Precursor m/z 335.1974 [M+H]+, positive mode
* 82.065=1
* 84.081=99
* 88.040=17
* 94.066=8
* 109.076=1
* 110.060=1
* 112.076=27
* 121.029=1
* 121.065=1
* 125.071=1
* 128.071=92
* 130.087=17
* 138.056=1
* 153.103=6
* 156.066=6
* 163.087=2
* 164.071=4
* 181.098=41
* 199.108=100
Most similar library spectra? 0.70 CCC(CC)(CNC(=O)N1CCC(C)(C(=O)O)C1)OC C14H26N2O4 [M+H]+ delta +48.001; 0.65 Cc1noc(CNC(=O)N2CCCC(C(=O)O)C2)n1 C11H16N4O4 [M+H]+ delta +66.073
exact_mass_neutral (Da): 334.1893
What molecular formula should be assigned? C18H26N2O4
Substance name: (3S)-1-({2-[2-(propan-2-yl)phenoxy]ethyl}carbamoyl)piperidine-3-carboxylic acid
Annotation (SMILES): CC(C)c1ccccc1OCCNC(=O)N1CCCC(C(=O)O)C1
MS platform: Bruker timsTOF Pro 2
Collision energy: 40 eV
CCS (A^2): 178.9
